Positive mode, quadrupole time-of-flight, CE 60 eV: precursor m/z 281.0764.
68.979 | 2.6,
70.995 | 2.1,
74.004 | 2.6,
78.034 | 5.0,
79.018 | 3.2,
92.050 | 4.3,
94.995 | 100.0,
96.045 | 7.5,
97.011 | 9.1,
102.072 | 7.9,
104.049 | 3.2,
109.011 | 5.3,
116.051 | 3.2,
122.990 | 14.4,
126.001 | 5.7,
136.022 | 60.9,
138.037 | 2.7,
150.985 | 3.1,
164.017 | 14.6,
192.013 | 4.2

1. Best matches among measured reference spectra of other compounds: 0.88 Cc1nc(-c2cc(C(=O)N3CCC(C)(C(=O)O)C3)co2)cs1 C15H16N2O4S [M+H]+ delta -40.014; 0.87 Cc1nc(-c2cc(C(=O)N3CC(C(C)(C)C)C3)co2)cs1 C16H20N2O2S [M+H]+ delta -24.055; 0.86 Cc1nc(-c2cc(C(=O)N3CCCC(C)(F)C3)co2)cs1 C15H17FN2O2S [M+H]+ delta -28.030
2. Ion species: [M+H]+
3. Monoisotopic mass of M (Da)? 280.0682
4. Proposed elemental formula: C13H13FN2O2S
5. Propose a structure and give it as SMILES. Cc1nc(-c2cc(C(=O)N3CCC(F)C3)co2)cs1
